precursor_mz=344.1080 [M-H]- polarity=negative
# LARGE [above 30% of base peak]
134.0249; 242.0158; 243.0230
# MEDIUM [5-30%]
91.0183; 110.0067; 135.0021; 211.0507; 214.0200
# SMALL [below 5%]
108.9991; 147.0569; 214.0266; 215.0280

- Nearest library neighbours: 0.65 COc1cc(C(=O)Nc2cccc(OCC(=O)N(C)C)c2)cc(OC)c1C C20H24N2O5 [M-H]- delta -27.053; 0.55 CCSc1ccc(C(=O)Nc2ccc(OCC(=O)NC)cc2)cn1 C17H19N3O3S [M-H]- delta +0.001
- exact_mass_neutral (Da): 345.1147
- Which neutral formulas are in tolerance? C17H19N3O3S (+1.6 ppm), C10H13F6N7 (+4.7 ppm), C14H17F2N3O5 (+4.8 ppm), C13H25ClFNO4S (-7.0 ppm); 73 CHNOPSFCl formulas within 10 ppm
- Which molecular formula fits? C17H19N3O3S
- Major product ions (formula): 243.0230 C12H7N2O2S-; 242.0158 C12H6N2O2S-; 214.0200 C11H6N2OS-; 135.0021 C6H3N2S-; 134.0249 C7H4NO2-
- Determine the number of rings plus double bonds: 10
- Detected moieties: amide; thioether; benzene ring; pyridine
- Enter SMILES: CCSc1ccc(C(=O)Nc2cccc(OCC(=O)NC)c2)cn1
- Which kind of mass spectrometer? Bruker timsTOF Pro 2
- CE: 60 eV
- Collision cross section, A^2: 189.0
